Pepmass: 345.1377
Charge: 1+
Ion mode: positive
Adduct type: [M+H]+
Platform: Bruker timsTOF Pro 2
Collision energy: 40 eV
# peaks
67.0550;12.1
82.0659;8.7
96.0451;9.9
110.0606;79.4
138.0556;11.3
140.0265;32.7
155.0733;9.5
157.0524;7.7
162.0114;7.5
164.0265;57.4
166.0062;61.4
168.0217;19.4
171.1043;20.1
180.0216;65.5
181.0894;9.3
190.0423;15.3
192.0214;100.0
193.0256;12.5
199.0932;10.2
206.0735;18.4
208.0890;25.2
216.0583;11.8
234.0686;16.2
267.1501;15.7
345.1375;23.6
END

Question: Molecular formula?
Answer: C19H21ClN2O2
Question: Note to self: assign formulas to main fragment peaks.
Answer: 192.0214 C10H7ClNO+, 180.0216 C9H7ClNO+, 166.0062 C8H5ClNO+, 164.0265 C9H7ClN+, 110.0606 C6H8NO+
Question: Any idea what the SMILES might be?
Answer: Cc1noc(C)c1CC(=O)N1CC2(CCCC2)c2cccc(Cl)c21
